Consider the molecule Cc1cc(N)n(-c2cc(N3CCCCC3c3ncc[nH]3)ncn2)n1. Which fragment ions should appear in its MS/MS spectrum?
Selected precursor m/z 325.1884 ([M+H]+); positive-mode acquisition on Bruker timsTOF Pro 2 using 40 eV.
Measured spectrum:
- abundant [over 30%]: 229.121 [C11H13N6+] 257.152 [C13H17N6+]
- less abundant [5 to 30%]: 135.092 [C8H11N2+] 176.105 203.105 [C9H11N6+] 243.136 [C12H15N6+]
- low abundance [up to 5%]: 147.067 162.089 163.098 185.083 [C10H9N4+] 191.105 [C8H11N6+] 202.110 [C10H12N5+] 212.093 [C11H10N5+]
